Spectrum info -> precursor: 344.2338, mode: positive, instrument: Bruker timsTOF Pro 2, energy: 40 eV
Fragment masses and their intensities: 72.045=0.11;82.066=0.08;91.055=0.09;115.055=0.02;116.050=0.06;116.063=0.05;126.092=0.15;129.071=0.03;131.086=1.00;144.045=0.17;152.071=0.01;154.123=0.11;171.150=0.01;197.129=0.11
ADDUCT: [M+H]+
FORMULA: C20H29N3O2
SMILES: CN(C)C(=O)CC1CCN(C(=O)NCc2ccc3c(c2)CCC3)CC1
NAME: N-[(2,3-dihydro-1H-inden-5-yl)methyl]-4-[(dimethylcarbamoyl)methyl]piperidine-1-carboxamide
